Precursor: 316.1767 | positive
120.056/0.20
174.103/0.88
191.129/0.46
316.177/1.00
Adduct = [M+H]+
Neutral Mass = 315.1695
Candidate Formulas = C12H26FNO7 (+0.3 ppm), C16H21N5O2 (-0.3 ppm), C11H22ClN9 (+2.4 ppm), C11H24F3N5S (-3.3 ppm), C13H22FN5O3 (-3.9 ppm); 12 CHNOPSFCl formulas within 5 ppm
Formula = C16H21N5O2
Fragments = 191.129 C10H15N4+; 174.103 C10H12N3+; 120.056 C6H6N3+
Smiles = CC(C)C(NC(=O)C1CCCC(=O)N1)c1nnc2ccccn12
Instrument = Orbitrap ID-X
Collision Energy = NCE 20
